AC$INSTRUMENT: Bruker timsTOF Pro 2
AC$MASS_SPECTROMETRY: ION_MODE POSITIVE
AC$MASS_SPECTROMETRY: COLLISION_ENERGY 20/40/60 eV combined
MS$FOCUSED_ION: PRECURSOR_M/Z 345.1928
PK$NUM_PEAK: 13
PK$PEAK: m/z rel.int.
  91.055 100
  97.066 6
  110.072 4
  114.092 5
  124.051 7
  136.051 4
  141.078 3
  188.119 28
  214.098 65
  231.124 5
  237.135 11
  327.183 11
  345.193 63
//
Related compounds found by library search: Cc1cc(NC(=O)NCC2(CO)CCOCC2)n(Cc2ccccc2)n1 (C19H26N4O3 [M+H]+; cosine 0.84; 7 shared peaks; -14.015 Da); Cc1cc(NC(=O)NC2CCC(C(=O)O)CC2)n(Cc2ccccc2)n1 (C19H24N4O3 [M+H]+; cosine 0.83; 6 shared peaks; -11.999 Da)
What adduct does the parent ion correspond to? [M+H]+
Candidate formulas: C18H24N4O3 (+2.0 ppm), C14H29FO8 (+2.5 ppm), C14H28F3N2O2P (+4.3 ppm), C23H24N2O (-9.7 ppm); 43 CHNOPSFCl formulas within 10 ppm
Which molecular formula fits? C18H24N4O3
Informative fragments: 91.055 = benzyl/tropylium
Compute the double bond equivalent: 9
Connectivity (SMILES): OC1(CNC(=O)Nc2cc(C)nn2Cc2ccccc2)CCOCC1
